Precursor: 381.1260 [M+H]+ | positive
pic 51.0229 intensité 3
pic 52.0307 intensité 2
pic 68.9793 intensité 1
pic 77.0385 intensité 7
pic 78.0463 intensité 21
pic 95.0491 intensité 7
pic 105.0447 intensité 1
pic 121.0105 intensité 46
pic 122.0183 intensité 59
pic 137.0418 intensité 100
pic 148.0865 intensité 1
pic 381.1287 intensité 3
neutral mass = 380.1195
formula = C21H20N2O3S
smiles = CSc1ccc(Cn2nc(-c3ccc4c(c3)OCCCO4)ccc2=O)cc1
instrument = Orbitrap ID-X, MSn scans merged into one pseudo-MS2
collision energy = stepped or merged NCE 15/20/40/60
